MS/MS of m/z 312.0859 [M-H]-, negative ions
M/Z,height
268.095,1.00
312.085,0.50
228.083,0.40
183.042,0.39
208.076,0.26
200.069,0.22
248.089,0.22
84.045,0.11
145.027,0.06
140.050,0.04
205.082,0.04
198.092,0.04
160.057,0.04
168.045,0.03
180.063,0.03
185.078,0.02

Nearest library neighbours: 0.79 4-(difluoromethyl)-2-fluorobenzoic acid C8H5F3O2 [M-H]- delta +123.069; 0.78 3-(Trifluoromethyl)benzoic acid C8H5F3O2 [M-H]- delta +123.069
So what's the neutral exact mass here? 313.0926
Which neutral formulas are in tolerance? C15H14F3NO3 (+1.9 ppm), C11H16N5O4P (-2.6 ppm), C9H19N3O7S (-3.8 ppm), C13H19N3O2S2 (+4.2 ppm), C11H21FNO4PS (+6.0 ppm); 53 CHNOPSFCl formulas within 10 ppm
Formula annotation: C15H14F3NO3
Which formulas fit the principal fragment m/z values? 268.095 C14H13F3NO-, 228.083 C14H11FNO-, 208.076 C14H10NO-, 200.069 C10H9F3N-, 183.042 C10H6F3-
Determine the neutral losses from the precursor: CO2 (carbon dioxide) to 268.095
Propose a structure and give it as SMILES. O=C(O)C1(C(=O)NC2CC2c2ccccc2C(F)(F)F)CC1
MS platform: Bruker timsTOF Pro 2
Which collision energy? 20 eV
CCS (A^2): 173.8
